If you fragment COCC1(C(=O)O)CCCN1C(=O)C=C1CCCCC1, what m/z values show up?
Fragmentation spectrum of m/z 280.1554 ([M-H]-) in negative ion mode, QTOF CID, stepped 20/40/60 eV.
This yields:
| m/z | rel. int. | ion |
|---|---|---|
| 80.050 | 2 | C5H6N- |
| 82.066 | 8 | C5H8N- |
| 93.035 | 18 | C6H5O- |
| 121.066 | 100 | C8H9O- |
| 158.082 | 87 | C7H12NO3- |
| 204.140 | 71 | C13H18NO- |
| 280.156 | 30 | C15H22NO4- |
